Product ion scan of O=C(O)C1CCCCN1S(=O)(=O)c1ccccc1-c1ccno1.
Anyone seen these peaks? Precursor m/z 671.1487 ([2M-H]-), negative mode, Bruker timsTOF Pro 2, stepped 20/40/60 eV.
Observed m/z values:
335.0709; 100 C15H15N2O5S- / 208.0073; 54 C9H6NO3S- / 144.0459; 25 C9H6NO- / 160.0409; 4
Collision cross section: 242.8
